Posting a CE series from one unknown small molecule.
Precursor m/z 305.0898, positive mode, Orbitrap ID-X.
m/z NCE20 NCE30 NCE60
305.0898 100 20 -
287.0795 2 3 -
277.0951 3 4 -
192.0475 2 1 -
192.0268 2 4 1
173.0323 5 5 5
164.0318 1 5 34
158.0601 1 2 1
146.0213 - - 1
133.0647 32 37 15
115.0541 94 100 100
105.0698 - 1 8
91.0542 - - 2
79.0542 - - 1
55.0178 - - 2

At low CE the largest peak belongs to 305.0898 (C16H12F3N2O+); by high CE, 115.0541 (C9H7+) is largest.
ADDUCT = [M+H]+
FORMULA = C16H11F3N2O
SMILES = FC(F)(F)c1ccc(C2=NC3c4ccccc4CC3O2)nc1
